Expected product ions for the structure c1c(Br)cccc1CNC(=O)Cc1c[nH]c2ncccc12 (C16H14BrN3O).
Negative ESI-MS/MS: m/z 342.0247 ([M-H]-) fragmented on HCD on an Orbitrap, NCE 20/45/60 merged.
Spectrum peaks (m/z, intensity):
ms2 = {78.9183: (35, "Br-"), 117.0453: (8, "C7H5N2-"), 129.0451: (30, "C8H5N2-"), 131.0607: (62, "C8H7N2-"), 147.0556: 7, 342.0247: 100}
